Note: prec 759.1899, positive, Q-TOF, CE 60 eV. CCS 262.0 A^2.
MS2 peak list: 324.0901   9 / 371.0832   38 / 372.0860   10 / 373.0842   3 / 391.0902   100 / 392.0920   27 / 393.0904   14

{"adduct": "[2M+Na]+", "neutral_mass": "368.1006", "formula": "C17H18F2N2O3S", "rdbe": "9"}
